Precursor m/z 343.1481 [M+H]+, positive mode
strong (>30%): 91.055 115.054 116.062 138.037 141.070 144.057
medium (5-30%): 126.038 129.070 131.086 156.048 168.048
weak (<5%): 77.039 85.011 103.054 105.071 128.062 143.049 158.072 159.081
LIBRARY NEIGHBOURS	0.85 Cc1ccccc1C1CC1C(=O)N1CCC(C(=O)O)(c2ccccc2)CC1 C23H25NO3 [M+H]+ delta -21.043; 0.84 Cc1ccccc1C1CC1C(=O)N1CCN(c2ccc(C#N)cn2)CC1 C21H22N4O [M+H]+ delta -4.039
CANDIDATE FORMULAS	C19H22N2O2S (+1.8 ppm), C21H20F2O2 (-6.8 ppm), C16H18N6O3 (-9.4 ppm); 65 CHNOPSFCl formulas within 10 ppm
FORMULA	C19H22N2O2S
FRAGMENTS	144.057 C10H8O+; 141.070 C11H9+; 138.037 C7H8NS+; 131.086 C10H11+; 126.038 C6H8NS+; 116.062 C9H8+; 115.054 C9H7+; 91.055 C7H7+
SMILES	CC1(c2ccccc2)CC1C(=O)NCCc1nc2c(s1)COCC2
NAME	rac-(1R,2S)-2-methyl-2-phenyl-N-(2-{4H,6H,7H-pyrano[4,3-d][1,3]thiazol-2-yl}ethyl)cyclopropane-1-carboxamide
INSTRUMENT	Bruker timsTOF Pro 2
COLLISION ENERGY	60 eV
CCS	187.4
